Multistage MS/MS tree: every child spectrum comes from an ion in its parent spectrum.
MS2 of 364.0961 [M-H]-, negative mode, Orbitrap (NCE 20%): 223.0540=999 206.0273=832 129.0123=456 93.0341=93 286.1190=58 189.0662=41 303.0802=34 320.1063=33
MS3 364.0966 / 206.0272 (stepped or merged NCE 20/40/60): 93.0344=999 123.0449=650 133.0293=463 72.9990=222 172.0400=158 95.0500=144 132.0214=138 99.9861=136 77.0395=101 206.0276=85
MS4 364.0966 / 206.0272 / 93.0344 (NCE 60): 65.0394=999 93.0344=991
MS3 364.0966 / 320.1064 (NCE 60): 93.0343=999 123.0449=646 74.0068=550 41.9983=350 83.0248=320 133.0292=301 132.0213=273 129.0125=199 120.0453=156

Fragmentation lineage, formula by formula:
C16H18N3O5S-, minus C6H10N2O3 gives C10H8NO2S-, minus C4H3NOS gives C6H5O-
C16H18N3O5S-, minus CO2 gives C15H18N3O3S-
Q: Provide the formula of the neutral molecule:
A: C16H19N3O5S
Q: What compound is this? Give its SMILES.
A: CC1(C)SC2C(NC(=O)C(N)c3ccc(O)cc3)C(=O)N2C1C(=O)O
Q: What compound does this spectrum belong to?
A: amoxicillin
